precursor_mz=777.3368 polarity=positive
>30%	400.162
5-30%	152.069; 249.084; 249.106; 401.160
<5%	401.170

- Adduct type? [2M+Na]+
- Proposed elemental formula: C22H23N3O3
- Write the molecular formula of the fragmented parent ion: C44H46N6NaO6+
- How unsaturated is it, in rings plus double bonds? 13
- Substructures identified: carboxylic acid; amide; benzene ring; piperidine; imidazole
- Output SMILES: O=C(O)C1CCCN(C(=O)CCc2nc3ccccc3n2-c2ccccc2)C1
- Instrument: Bruker timsTOF Pro 2
- Energy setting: 60 eV
- CCS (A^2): 268.1
